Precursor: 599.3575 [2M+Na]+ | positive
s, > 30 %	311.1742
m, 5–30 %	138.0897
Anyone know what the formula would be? C17H24N2O2. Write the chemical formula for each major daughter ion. 311.1742 C17H24N2NaO2+; 138.0897 C6H13NNaO+. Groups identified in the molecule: alcohol, urea, benzene ring, pyrrolidine. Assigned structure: CC1CCN(C(=O)NCc2ccc3c(c2)CCC3)C1CO. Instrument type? Bruker timsTOF Pro 2. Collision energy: 40 eV. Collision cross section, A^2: 239.7.
